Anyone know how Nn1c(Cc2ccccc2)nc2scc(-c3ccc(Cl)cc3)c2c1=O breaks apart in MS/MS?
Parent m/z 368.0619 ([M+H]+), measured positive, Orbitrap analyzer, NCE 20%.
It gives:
351.0350 11
368.0613 100
